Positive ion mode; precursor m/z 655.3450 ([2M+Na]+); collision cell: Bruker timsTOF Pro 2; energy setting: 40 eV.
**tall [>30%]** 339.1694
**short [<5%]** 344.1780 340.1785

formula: C18H24N2O3
rdbe: 8
